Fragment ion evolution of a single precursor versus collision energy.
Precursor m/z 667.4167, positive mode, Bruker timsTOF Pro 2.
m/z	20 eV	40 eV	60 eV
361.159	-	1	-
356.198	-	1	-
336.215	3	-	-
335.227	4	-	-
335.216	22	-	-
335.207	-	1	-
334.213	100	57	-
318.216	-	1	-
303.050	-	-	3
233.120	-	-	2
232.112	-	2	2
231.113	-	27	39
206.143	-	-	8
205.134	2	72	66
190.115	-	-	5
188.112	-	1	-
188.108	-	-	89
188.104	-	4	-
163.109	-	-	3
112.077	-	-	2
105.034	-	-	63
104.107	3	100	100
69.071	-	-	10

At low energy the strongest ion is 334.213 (C18H28N3O3+), but at high energy 104.107 (C5H14NO+) outgrows it.
What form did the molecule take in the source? [2M+H]+
Product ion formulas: 334.213 C18H28N3O3+, 231.113 C13H15N2O2+, 205.134 C12H17N2O+, 188.108 C12H14NO+, 105.034 C7H5O+, 104.107 C5H14NO+, 69.071 C5H9+
From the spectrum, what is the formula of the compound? C18H27N3O3
Which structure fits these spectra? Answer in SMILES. CC(C)C(CO)NC(=O)NC1CCN(C(=O)c2ccccc2)CC1
